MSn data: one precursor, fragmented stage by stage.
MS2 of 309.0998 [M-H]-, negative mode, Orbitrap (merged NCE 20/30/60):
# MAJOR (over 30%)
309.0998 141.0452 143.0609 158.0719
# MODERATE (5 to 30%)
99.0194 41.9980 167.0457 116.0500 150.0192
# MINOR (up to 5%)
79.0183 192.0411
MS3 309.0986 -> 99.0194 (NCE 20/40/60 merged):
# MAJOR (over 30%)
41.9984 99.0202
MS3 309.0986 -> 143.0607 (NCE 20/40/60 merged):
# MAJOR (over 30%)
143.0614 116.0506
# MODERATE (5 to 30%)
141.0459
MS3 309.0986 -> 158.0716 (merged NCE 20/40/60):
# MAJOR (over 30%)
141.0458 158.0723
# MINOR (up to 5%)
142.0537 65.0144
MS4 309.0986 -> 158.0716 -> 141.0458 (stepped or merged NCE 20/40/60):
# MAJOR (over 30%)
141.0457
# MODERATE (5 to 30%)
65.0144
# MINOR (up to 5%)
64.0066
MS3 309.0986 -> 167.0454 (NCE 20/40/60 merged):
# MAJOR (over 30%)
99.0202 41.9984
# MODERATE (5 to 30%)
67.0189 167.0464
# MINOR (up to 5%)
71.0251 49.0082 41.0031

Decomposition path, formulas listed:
C16H13N4O3- -(C13H10N2O)-> C3H3N2O2-
C16H13N4O3- -(C7H6N2O3)-> C9H7N2-
C16H13N4O3- -(C7H5NO3)-> C9H8N3- -(H3N)-> C9H5N2-
C16H13N4O3- -(C9H6N2)-> C7H7N2O3-
- Formula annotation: C16H14N4O3
- Any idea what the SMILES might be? O=C(CNC(=O)c1ccco1)NN=Cc1c[nH]c2ccccc12
